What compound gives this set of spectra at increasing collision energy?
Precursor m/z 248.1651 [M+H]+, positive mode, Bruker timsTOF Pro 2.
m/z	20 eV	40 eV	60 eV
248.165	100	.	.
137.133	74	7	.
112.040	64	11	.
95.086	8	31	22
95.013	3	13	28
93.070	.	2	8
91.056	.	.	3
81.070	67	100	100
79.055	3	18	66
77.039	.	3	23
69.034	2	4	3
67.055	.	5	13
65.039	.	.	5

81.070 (C6H9+) becomes the base peak at high energy, while 248.165 (C15H22NO2+) holds that role at low energy.
Q: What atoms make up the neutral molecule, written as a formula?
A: C15H21NO2
Q: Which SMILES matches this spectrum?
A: CC1(C)C2CCC1(C)C(NC(=O)c1ccoc1)C2
